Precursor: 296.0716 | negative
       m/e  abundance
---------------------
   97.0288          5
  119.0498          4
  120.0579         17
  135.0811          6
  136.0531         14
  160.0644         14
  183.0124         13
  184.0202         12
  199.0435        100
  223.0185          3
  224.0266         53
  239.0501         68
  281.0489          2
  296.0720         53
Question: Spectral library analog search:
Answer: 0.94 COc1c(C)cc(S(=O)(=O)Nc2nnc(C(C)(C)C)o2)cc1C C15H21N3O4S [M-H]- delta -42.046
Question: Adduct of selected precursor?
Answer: [M-H]-
Question: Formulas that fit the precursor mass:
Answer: C12H13ClFN5O (-1.3 ppm), C12H15N3O4S (+1.8 ppm), C11H17ClFNO5 (+3.2 ppm), C13H16NO5P (+7.6 ppm); 45 CHNOPSFCl formulas within 10 ppm
Question: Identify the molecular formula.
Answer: C12H15N3O4S
Question: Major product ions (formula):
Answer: 199.0435 C9H11O3S-, 183.0124 C8H7O3S-, 135.0811 C9H11O-, 119.0498 C8H7O-
Question: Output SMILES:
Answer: COc1c(C)cc(S(=O)(=O)Nc2nnc(C)o2)cc1C
Question: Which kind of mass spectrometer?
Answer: Bruker timsTOF Pro 2
Question: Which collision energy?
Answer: stepped 20/40/60 eV
Question: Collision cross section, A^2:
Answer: 170.5
